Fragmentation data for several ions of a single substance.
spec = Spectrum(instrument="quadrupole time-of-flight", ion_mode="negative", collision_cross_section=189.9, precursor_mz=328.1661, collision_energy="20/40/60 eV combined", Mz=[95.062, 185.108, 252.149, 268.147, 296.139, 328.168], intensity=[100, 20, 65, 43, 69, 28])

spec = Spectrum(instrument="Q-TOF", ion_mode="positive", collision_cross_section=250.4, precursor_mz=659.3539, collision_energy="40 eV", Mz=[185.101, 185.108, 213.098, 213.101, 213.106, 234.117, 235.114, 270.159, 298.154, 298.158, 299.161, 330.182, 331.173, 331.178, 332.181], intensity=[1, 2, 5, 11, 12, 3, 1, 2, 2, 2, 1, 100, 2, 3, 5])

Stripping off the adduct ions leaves 329.1734 from 328.1661 as [M-H]-; 329.1733 from 659.3539 as [2M+H]+.
FORMULA	C18H23N3O3
FRAGMENTS	from the [2M+H]+ precursor, 330.182 C18H24N3O3+, 213.101 C13H13N2O+
SMILES	COC(=O)C(C)(C)NC(=O)c1cccc(Cn2nc(C)cc2C)c1
